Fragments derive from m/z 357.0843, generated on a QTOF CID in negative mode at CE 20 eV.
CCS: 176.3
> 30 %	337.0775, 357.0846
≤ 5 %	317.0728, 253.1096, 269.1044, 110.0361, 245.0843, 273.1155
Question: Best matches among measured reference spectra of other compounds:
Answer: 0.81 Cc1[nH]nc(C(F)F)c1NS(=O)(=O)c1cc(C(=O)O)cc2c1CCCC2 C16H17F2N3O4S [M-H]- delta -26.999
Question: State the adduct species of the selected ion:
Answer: [M-H]-
Question: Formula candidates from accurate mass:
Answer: C8H15F5N4O6 (+1.1 ppm), C14H16F2N4O3S (+1.3 ppm), C9H11F5N8O2 (-2.6 ppm), C10H18F4O9 (+8.0 ppm), C17H18F3O3P (-8.3 ppm); 124 CHNOPSFCl formulas within 10 ppm
Question: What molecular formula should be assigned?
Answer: C14H16F2N4O3S
Question: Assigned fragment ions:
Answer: 337.0775 C14H14FN4O3S-; 317.0728 C14H13N4O3S-
Question: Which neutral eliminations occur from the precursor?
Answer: FH (hydrogen fluoride) to 337.0775
Question: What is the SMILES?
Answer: Cc1n[nH]c(C2OCCC2NS(=O)(=O)c2ccc(C)c(F)c2F)n1
